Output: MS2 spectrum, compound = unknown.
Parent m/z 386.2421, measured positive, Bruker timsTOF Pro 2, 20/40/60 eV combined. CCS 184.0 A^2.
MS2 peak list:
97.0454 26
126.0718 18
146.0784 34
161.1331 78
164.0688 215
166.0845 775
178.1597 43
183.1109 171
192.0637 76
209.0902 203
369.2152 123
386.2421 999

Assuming [M+H]+, subtracting the adduct gives 386.2421 - 1.0073 = 385.2348 Da for the neutral.
Tolerance 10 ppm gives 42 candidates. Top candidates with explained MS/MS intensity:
C15H28FN9O2 -0.5 ppm, 96%
C20H30F3N3O +1.9 ppm, 100%
C18H27N9O +2.5 ppm, 97%
C17H31N5O5 +6.0 ppm, 96%
The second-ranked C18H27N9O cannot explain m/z 126.0718, whereas C20H30F3N3O assigns it as C7H9FN+.
Most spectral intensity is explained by C20H30F3N3O; it sits at +1.9 ppm with RDBE 6.
Annotated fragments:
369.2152 C20H28F3N2O+, loss of ammonia (H3N)
209.0902 C8H12F3N2O+, loss of C12H19N
192.0637 C8H9F3NO+, loss of C12H22N2
183.1109 C7H14F3N2+, loss of C13H17NO
166.0845 C7H11F3N+, loss of C13H20N2O
164.0688 C7H9F3N+, loss of C13H22N2O
146.0784 C7H10F2N+, loss of C13H21FN2O
Substructures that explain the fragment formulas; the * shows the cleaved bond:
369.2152 *CC1CN(C(=O)NCCc2cccc(C(C)(C)C)c2)CCC1C(F)(F)F
209.0902 *C(=O)N1CCC(C(F)(F)F)C(CN)C1
192.0637 *CC1CN(C(*)=O)CCC1C(F)(F)F
183.1109 *N1CCC(C(F)(F)F)C(CN)C1
The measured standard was 3-(aminomethyl)-N-[2-(3-tert-butylphenyl)ethyl]-4-(trifluoromethyl)piperidine-1-carboxamide (C20H30F3N3O), SMILES CC(C)(C)c1cccc(CCNC(=O)N2CCC(C(F)(F)F)C(CN)C2)c1.
